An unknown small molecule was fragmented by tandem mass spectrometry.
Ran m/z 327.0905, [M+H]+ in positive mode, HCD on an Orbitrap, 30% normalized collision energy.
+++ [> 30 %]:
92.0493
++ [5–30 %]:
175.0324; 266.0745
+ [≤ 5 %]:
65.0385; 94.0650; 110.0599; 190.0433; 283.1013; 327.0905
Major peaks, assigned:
175.0324 C9H7N2S+, 94.0650 C6H8N+, 92.0493 C6H6N+
Looking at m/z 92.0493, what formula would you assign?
C6H6N+
Neutral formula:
C16H14N4O2S
Predicted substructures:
carbamate, pyridine, thiophene
Structural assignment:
O=C(NCc1nccnc1-c1cccs1)OCc1cccnc1
